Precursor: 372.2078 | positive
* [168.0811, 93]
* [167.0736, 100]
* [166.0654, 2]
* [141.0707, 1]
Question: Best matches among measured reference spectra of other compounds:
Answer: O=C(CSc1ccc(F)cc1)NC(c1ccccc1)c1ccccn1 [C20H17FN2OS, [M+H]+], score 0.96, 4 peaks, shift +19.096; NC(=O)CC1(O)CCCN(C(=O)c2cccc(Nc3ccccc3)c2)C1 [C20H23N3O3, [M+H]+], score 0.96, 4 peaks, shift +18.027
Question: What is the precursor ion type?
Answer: [M+H]+
Question: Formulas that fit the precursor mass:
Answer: C24H25N3O (+2.1 ppm), C11H27F2N9OS (-6.0 ppm), C15H33NO7S (+7.4 ppm), C17H32ClF2NO3 (-9.0 ppm); 47 CHNOPSFCl formulas within 10 ppm
Question: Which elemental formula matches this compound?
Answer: C24H25N3O
Question: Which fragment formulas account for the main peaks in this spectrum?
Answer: 168.0811 C12H10N+, 167.0736 C12H9N+
Question: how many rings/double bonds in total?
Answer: 14
Question: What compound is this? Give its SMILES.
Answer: O=C(c1ccccc1)N1CCC(CNC(c2ccccc2)c2ccccn2)C1
Question: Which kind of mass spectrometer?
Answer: Bruker timsTOF Pro 2
Question: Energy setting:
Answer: 60 eV
Question: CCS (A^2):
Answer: 189.1
